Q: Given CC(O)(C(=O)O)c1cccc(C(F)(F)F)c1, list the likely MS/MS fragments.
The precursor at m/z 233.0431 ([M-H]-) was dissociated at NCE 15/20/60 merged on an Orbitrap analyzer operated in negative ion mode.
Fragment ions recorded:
41.003   43 | 95.030   112 | 101.039   33 | 107.030   77 | 127.036   40 | 147.045   30 | 149.040   23 | 169.046   999 | 187.037   50 | 189.053   991 | 233.042   296
